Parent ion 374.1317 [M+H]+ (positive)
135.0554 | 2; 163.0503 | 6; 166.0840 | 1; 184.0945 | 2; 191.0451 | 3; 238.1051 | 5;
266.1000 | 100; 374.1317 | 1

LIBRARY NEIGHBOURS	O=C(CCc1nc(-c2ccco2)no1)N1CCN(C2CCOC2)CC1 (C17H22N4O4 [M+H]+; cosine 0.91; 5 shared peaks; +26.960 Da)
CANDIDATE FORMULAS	C14H15N9O4 (-0.7 ppm), C16H18F3N3O4 (-1.4 ppm), C15H21F5NO2P (+3.8 ppm), C13H28ClN3O3S2 (-4.4 ppm); 53 CHNOPSFCl formulas within 5 ppm
FORMULA	C16H18F3N3O4
FRAGMENTS	238.1051 C10H15F3NO2+; 191.0451 C9H7N2O3+; 163.0503 C8H7N2O2+
GROUPS	amide; alcohol; furan; trifluoromethyl
SMILES	O=C(CCc1nc(-c2ccoc2)no1)N1CCCC(O)(C(F)(F)F)CC1
INSTRUMENT	Orbitrap ID-X
COLLISION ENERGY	30% (normalized)
